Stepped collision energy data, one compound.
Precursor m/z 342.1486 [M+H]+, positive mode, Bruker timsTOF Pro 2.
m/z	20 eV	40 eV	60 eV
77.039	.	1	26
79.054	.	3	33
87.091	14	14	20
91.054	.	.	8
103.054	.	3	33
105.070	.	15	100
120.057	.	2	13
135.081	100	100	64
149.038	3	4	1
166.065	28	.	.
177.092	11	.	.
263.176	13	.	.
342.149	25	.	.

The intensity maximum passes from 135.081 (C9H11O+) at low energy to 105.070 (C8H9+) at high energy.
Question: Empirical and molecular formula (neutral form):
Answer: C15H23N3O4S
Question: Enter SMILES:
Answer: O(C)c1ccccc1C(C)CC(=O)N1CCN(S(N)(=O)=O)CC1
